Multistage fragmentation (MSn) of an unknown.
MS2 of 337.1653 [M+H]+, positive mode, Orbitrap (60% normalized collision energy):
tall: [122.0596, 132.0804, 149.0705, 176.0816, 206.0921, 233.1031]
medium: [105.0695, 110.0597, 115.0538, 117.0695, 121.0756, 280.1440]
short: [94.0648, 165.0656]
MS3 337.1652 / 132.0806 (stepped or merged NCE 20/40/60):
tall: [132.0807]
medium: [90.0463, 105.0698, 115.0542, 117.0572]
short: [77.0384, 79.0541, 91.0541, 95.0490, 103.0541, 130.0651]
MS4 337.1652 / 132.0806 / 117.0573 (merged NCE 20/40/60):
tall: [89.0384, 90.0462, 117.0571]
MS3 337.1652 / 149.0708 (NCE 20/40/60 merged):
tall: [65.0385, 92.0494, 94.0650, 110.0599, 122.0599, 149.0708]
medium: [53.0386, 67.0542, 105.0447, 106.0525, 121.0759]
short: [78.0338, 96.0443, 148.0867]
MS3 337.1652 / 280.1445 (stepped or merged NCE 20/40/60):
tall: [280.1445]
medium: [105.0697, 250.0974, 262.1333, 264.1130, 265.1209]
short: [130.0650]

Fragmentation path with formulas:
C19H21N4O2+, minus C10H11N3O2 gives C9H10N+, minus CH3 gives C8H7N+
Q: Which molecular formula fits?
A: C19H20N4O2
Q: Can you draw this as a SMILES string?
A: Cc1cnc2c(c1N1CCc3ccccc3C1)c(=O)n(C)c(=O)n2C
